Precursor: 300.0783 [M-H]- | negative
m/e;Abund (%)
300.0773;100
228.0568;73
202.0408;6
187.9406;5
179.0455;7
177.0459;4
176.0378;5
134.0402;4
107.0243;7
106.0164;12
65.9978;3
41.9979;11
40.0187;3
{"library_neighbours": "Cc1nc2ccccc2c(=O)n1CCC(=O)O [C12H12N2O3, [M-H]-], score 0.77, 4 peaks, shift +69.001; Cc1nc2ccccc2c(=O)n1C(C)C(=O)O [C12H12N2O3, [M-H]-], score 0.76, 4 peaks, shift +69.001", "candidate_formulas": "C15H12FN3O3 (-2.3 ppm), C9H20ClN3O4S (-2.4 ppm), C10H15N5O4S (+3.7 ppm); 26 CHNOPSFCl formulas within 5 ppm", "formula": "C15H12FN3O3", "fragments": "41.9979 CNO-", "smiles": "CCOC(=O)c1cn2cc(-c3ccc(F)cc3)[nH]c(=O)c2n1", "instrument": "Orbitrap ID-X", "collision_energy": "stepped or merged NCE 20/45/60"}
